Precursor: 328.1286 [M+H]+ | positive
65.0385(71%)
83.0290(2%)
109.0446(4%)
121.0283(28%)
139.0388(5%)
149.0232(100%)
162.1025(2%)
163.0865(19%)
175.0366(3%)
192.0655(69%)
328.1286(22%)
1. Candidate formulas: C17H17N3O4 (-1.8 ppm), C18H18FN3S (+2.4 ppm), C10H23ClN5O3P (-4.2 ppm); 26 CHNOPSFCl formulas within 5 ppm
2. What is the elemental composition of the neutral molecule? C17H17N3O4
3. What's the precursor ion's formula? C17H18N3O4+
4. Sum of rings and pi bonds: 11
5. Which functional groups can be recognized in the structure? amide; benzene ring
6. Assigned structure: C(=O)(NCCn1nc(C2CC2)ccc1=O)c1ccc2c(c1)OCO2
7. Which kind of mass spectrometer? Orbitrap ID-X, MSn scans merged into one pseudo-MS2
8. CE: merged NCE 20/30/40/60
